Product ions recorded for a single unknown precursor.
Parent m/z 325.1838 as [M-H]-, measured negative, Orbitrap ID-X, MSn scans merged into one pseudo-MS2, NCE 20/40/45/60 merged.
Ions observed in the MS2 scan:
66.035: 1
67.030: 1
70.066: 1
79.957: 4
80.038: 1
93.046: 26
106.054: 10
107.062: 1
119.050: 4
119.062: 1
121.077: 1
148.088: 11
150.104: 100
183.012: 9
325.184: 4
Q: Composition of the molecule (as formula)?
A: C16H24F2N4O
Q: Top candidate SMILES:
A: C1CC(c2cnc[nH]2)CCN1C(=O)NCC1CCCCC1(F)F
